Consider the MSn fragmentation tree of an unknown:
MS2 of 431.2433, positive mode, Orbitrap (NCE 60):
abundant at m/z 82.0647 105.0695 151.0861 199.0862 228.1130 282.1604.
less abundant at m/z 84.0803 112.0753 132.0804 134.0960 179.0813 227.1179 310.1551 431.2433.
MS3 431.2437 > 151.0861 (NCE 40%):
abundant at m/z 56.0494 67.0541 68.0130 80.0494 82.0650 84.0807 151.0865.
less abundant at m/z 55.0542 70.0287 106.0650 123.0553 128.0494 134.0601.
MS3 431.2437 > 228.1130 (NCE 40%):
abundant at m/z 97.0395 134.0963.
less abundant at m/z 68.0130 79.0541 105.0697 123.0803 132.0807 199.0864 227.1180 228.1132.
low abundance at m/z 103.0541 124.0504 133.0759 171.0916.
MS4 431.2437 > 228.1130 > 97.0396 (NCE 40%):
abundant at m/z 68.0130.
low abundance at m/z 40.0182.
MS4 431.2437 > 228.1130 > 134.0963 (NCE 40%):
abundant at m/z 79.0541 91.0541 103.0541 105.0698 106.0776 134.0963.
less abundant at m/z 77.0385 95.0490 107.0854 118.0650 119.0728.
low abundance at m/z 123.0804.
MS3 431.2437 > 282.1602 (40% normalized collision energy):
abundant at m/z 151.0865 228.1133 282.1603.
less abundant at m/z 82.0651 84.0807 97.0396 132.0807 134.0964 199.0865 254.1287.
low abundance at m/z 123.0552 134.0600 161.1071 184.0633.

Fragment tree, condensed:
C26H31N4O2+ -(C18H20N2O)-> C8H11N2O+
C26H31N4O2+ -(C13H17NO)-> C13H14N3O+ -(C9H9N)-> C4H5N2O+
C26H31N4O2+ -(C13H17NO)-> C13H14N3O+ -(C4H2N2O)-> C9H12N+
C26H31N4O2+ -(C9H11NO)-> C17H20N3O+
- Precursor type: [M+H]+
- Top-ranked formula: C26H30N4O2
- Tentative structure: Cc1cc(C)cc(Oc2cc(N3CCC(C(=O)NCCc4ccccc4)CC3)ncn2)c1
